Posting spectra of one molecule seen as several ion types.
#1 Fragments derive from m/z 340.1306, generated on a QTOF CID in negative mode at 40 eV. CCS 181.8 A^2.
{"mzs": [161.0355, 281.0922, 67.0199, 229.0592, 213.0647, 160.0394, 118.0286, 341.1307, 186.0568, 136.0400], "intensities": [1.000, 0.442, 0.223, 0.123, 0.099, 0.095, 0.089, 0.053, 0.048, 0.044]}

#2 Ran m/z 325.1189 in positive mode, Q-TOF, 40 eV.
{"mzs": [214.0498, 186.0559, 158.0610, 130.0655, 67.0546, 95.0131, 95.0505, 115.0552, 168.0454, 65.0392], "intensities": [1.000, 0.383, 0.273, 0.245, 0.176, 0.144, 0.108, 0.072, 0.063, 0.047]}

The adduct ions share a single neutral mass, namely 341.1379 from 340.1306 as [M-H]-; 341.1382 from 325.1189 as [M+H-NH3]+.
1. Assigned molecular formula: C18H19N3O4
2. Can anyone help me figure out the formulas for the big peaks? from the [M+H-NH3]+ precursor, 214.0498 C12H8NO3+, 186.0559 C11H8NO2+, 158.0610 C10H8NO+, 95.0131 C5H3O2+, 67.0546 C5H7+
3. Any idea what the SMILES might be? NC(=O)CC(NC(=O)c1cccc(NC(=O)c2ccco2)c1)C1CC1
